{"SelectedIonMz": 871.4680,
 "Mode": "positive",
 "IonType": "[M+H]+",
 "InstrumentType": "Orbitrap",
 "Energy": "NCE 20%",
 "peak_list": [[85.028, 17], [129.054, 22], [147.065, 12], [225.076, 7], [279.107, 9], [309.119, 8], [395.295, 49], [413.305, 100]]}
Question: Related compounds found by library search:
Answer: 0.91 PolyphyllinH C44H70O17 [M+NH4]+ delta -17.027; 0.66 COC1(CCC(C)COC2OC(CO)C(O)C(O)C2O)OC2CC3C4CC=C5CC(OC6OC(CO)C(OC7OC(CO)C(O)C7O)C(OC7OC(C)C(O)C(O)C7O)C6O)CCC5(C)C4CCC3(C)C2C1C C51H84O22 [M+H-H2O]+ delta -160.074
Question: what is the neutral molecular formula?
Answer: C44H70O17
Question: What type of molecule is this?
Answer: Lipids and lipid-like molecules / Steroids and steroid derivatives
Question: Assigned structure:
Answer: CC1CCC2(OC1)OC1CC3C4CC=C5CC(OC6OC(CO)C(OC7OCC(O)C(O)C7O)C(O)C6OC6OC(C)C(O)C(O)C6O)CCC5(C)C4CCC3(C)C1(O)C2C
Question: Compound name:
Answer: 17-Hydroxy sprengerinin C
